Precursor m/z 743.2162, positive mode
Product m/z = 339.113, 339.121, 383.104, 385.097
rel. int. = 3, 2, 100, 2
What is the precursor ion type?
[2M+Na]+
Provide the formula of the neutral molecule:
C18H20N2O4S
Instrument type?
Bruker timsTOF Pro 2
Collision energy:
20/40/60 eV combined
CCS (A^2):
258.3
